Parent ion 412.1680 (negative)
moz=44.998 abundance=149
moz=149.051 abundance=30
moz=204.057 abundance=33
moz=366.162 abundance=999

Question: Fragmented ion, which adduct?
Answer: [M+HCOO]-
Question: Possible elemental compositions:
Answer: C21H22FN3O2 (+0.5 ppm), C11H20F3N9O2 (+1.6 ppm), C18H23F2N3O3 (-2.6 ppm); 29 CHNOPSFCl formulas within 5 ppm
Question: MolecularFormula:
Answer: C21H22FN3O2
Question: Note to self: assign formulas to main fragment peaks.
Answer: 366.162 C21H21FN3O2-, 149.051 C8H6FN2-
Question: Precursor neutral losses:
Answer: CH2O2 (formic acid from the adduct) to 366.162
Question: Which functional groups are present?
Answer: amide, benzene ring, imidazole, aryl fluoride
Question: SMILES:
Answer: Cn1c(CNC(=O)C2(c3ccccc3)CCOCC2)nc2cc(F)ccc21
Question: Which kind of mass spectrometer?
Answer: Orbitrap ID-X
Question: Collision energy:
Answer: stepped or merged NCE 15/20/60
